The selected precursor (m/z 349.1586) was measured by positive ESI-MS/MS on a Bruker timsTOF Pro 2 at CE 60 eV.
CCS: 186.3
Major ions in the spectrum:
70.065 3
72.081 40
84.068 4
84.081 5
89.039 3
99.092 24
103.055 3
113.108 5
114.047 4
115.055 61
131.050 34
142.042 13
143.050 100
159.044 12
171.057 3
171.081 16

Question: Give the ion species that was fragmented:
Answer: [M+H]+
Question: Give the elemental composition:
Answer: C18H24N2O3S
Question: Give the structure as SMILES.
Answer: CCOc1ccc2cc(S(=O)(=O)N3CCN(CC)CC3)ccc2c1
